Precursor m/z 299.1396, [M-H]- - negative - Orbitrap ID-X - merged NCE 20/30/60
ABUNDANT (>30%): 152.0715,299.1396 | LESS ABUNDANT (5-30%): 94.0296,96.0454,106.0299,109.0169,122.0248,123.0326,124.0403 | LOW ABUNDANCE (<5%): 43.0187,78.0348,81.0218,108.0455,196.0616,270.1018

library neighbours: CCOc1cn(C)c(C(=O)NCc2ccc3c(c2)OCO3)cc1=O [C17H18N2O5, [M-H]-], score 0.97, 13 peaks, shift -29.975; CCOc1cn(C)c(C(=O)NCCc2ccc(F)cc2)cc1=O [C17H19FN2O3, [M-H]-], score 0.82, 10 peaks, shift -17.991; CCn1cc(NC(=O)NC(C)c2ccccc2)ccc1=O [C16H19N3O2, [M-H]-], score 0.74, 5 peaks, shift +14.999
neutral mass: 300.1474
candidate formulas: C9H24N4O5S (+0.5 ppm), C15H22F2N2S (-1.0 ppm), C17H20N2O3 (-1.7 ppm), C12H23F3N2OS (-4.8 ppm); 17 CHNOPSFCl formulas within 5 ppm
formula: C17H20N2O3
precursor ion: C17H19N2O3-
fragments: 152.0715 C8H10NO2-; 124.0403 C6H6NO2-; 123.0326 C6H5NO2-; 122.0248 C6H4NO2-; 106.0299 C6H4NO-; 96.0454 C5H6NO-; 94.0296 C5H4NO-; 78.0348 C5H4N-
smiles: CCOc1cn(C)c(C(=O)Nc2ccccc2CC)cc1=O
